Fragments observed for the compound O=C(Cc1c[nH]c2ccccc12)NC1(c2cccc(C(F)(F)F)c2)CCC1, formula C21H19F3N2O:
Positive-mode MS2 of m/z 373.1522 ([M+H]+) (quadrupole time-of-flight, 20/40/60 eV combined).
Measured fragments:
**Major (above 30% of base peak)** 175.0871 130.0657
**Moderate (5-30%)** 199.0735 179.0673 159.0422 158.0606
**Minor (below 5%)** 373.1523 171.0422 164.0435 151.0358
CCS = 184.1
